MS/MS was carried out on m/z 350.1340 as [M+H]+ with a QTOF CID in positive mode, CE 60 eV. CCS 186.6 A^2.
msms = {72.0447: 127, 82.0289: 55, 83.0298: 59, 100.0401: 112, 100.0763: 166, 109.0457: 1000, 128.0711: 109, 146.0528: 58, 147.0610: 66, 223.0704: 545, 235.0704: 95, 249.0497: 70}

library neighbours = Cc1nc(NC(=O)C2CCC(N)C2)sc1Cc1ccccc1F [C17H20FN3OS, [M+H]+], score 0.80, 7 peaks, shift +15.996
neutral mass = 349.1260
formula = C17H20FN3O2S
diagnostic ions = 109.0457 = fluorobenzyl
rdbe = 9
smiles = CCNC(=O)CCC(=O)Nc1nc(C)c(Cc2ccc(F)cc2)s1
